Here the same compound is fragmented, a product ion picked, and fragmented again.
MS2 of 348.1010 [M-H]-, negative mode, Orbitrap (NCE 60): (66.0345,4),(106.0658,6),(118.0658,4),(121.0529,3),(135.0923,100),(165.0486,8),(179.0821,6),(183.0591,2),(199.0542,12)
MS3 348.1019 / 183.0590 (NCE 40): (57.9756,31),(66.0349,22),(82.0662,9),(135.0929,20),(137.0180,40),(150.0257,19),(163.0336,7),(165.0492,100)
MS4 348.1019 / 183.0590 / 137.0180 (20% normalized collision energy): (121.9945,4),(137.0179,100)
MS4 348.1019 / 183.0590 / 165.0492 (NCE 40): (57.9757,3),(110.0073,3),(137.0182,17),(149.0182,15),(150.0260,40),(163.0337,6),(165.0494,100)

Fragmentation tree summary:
C16H18N3O4S-, minus C8H7NO3 gives C8H11N2OS-, minus C2H6O gives C6H5N2S-
C16H18N3O4S-, minus C8H7NO3 gives C8H11N2OS-, minus H2O gives C8H9N2S-
1. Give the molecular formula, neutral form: C16H19N3O4S
2. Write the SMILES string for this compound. CN(c1ccc(C(=O)O)cc1)S(=O)(=O)c1c2c(nn1C)CCCC2
